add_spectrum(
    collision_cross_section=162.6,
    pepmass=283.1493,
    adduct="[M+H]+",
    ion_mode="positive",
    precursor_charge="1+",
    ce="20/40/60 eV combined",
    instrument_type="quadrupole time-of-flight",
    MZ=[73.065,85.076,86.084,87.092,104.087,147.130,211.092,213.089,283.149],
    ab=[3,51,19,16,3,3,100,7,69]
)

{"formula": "C11H23FN2O3S", "smiles": "CC(C)(CO)N1CCN(S(=O)(=O)CCCF)CC1"}
